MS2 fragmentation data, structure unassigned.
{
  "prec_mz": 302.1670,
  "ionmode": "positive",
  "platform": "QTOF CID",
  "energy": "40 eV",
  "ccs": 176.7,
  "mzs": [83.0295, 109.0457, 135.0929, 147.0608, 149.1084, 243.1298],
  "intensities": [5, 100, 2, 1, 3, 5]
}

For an [M+H]+ ion, the uncharged species has mass 302.1670 - 1.0073 = 301.1597 Da.
Taking C17H20FN3O from the 20 candidates at 10 ppm (+2.3 ppm error, RDBE 9).
Can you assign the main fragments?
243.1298 C15H16FN2+, loss of C2H5NO
109.0457 C7H6F+, loss of C10H15N3O; fluorobenzyl
Annotation: Cc1nn(Cc2cccc(F)c2)c(C)c1C1CCCC(=O)N1, C17H20FN3O
